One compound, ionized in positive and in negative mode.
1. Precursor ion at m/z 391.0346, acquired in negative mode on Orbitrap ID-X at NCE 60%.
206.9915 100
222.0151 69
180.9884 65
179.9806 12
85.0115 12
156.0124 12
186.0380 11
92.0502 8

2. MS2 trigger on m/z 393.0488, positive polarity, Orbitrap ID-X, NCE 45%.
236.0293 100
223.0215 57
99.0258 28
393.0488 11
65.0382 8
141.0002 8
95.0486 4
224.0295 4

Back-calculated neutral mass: 392.0419 from 391.0346 as [M-H]-; 392.0415 from 393.0488 as [M+H]+.
1. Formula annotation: C18H17ClN2O2S2
2. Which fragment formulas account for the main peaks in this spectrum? from the [M-H]- precursor, 222.0151 C11H9ClNS-; 186.0380 C11H8NS-; 156.0124 C6H6NO2S-
3. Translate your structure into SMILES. Cc1nc(-c2ccc(Cl)cc2)sc1CCNS(=O)(=O)c1ccccc1
